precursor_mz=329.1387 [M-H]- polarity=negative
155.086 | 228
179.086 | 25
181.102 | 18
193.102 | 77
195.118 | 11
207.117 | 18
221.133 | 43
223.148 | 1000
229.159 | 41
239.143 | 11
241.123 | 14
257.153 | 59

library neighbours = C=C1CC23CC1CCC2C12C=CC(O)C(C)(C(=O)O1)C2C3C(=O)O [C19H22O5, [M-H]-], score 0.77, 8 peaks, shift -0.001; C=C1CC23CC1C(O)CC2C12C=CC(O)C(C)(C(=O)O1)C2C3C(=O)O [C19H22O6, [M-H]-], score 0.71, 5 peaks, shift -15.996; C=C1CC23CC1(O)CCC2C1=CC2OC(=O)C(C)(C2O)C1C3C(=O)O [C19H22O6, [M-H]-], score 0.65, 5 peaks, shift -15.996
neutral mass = 330.1467
formula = C19H22O5
precursor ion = C19H21O5-
fragments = 223.148 C17H19-, 193.102 C15H13-, 155.086 C12H11-
class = Prenol lipids / Terpene lactones
np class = Terpenoids > Diterpenoids
smiles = C=C1CC23CC1CCC2C1=CC2OC(=O)C(C)(C2O)C1C3C(=O)O
name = 13-Deoxy-Isogibberellic acid
reported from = Spinacia oleracea
instrument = Orbitrap ID-X
collision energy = NCE 60
